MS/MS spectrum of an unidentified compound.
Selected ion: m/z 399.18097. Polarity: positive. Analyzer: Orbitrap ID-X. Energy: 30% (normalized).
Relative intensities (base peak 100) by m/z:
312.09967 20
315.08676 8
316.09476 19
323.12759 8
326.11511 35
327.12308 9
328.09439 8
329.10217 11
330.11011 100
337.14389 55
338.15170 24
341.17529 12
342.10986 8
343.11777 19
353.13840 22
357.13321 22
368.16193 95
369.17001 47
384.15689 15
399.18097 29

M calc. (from [M+H-H2O]+): 399.18097 + 17.0033 = 416.1843 Da
For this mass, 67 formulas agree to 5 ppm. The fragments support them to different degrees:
C16H28N6O5S +0.2 ppm, 99%
C23H28O7 +1.8 ppm, 100%
C11H29ClN10O3S +2.2 ppm, 90%
C21H30F2O4S +2.3 ppm, 100%
Parsimony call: C23H28O7 (+1.8 ppm, RDBE 10) beats C21H30F2O4S, which covers the fragments equally but needs more heteroatom kinds.
Product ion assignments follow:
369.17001 C22H25O5+, loss of formaldehyde (CH2O)
368.16193 C22H24O5+, loss of CH3O
353.13840 C21H21O5+, loss of C2H6O
338.15170 C21H22O4+, loss of C2H5O2
337.14389 C21H21O4+, loss of C2H6O2
330.11011 C18H18O6+, loss of C5H9
326.11511 C19H18O5+, loss of C4H9O
Possible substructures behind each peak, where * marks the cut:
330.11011 *Cc1cc2c(c(OC)c1-c1c(*)cc(OC)c(OC)c1OC)OCO2
Compound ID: Gomisin O; molecular formula C23H28O7; SMILES COc1cc2c(c(OC)c1OC)-c1c(cc3c(c1OC)OCO3)CC(C)C(C)C2O
Biosynthetic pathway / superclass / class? Shikimates and Phenylpropanoids > Lignans > Dibenzocyclooctadienes lignans
